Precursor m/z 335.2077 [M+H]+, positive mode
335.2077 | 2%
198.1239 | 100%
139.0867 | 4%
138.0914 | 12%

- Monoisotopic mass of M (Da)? 334.2005
- Which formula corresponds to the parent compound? C17H26N4O3
- Elucidated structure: CNC(=O)CN1CCC(NC(=O)N2CCC(c3ccco3)C2)CC1
- MS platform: Orbitrap ID-X
- Energy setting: NCE 20
